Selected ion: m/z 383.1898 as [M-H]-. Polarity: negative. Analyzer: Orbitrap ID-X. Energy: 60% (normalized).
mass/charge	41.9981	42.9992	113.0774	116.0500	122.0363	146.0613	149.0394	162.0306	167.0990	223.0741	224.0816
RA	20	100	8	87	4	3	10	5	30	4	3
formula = C19H25BN4O4
fragments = 167.0990 C7H12BN2O2-; 162.0306 C7H4N3O2-; 146.0613 C9H8NO-; 122.0363 C5H4N3O-; 116.0500 C8H6N-; 113.0774 C5H10BO2-; 42.9992 BO2-; 41.9981 CNO-
name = Bortezomib
smiles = CC(C)CC(NC(=O)C(Cc1ccccc1)NC(=O)c1cnccn1)B(O)O
